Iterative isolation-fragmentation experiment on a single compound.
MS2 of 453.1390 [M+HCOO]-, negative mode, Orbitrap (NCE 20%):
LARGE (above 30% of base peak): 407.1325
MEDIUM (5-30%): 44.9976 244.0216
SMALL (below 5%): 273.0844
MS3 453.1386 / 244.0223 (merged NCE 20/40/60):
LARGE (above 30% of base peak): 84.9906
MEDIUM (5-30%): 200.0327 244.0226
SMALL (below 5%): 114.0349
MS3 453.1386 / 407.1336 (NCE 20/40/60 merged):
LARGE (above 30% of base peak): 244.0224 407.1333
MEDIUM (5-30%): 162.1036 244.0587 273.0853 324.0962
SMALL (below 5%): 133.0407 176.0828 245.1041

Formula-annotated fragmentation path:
C20H20F3N4O5-, minus C10H15N3O2 gives C10H5F3NO3-
C20H20F3N4O5-, minus CH2O2 gives C19H18F3N4O3-
- What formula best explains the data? C19H19F3N4O3
- Predicted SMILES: O=C(NCC(=O)N1CCN(c2ccccn2)CC1)c1ccc(OC(F)(F)F)cc1
- What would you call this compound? N-{2-OXO-2-[4-(PYRIDIN-2-YL)PIPERAZIN-1-YL]ETHYL}-4-(TRIFLUOROMETHOXY)BENZAMIDE
